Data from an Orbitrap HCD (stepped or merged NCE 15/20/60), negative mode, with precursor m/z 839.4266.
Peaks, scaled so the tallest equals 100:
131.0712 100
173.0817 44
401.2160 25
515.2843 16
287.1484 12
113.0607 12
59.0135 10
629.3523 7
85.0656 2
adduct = [M+HCOO]-
neutral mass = 794.4300
precursor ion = C39H67O19-
fragments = 629.3523 C32H53O12-, 515.2843 C26H43O10-, 401.2160 C20H33O8-, 287.1484 C14H23O6-, 173.0817 C8H13O4-, 131.0712 C6H11O3-, 113.0607 C6H9O2-, 59.0135 C2H3O2-
diagnostic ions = 59.0135 = acetate or sugar cross-ring ion
formula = C38H66O17
smiles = CCC(C)C(OC(C)=O)C(=O)OC(C(=O)OC(C(=O)OC(C(=O)OC(C(=O)OCC(O)C(O)C(O)C(O)CO)C(C)CC)C(C)CC)C(C)CC)C(C)CC
